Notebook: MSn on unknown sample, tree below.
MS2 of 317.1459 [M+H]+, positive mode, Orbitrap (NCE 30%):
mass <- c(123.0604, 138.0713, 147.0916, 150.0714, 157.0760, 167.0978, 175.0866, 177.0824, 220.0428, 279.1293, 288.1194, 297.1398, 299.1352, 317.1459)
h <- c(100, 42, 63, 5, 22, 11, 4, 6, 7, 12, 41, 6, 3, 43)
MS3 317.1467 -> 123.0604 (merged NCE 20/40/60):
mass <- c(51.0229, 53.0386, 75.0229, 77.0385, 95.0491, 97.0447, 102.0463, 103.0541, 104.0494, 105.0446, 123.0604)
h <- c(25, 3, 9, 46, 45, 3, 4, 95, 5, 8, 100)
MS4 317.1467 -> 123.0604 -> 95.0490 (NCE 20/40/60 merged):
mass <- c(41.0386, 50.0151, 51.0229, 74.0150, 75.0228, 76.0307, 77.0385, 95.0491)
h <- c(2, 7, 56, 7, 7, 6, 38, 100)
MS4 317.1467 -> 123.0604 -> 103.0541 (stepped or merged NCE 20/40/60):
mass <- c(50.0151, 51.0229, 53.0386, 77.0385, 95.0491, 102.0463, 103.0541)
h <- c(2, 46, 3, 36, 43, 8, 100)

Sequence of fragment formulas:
C18H19F2N2O+ -(C10H11FN2O)-> C8H8F+ -(FH)-> C8H7+
{"formula": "C18H18F2N2O", "smiles": "CC(C(=O)Nc1ccc2c(c1F)CCNC2)c1ccccc1F"}
